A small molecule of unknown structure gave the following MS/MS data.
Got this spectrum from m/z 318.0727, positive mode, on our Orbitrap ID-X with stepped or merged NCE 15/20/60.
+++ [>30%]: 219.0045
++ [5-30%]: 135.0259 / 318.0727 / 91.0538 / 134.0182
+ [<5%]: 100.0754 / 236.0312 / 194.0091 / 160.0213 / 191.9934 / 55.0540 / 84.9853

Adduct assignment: [M+H]+. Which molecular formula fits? C15H15N3OS2. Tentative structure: c1cccc(-c2csc(NC(=S)NC(=O)C3CCC3)n2)c1.
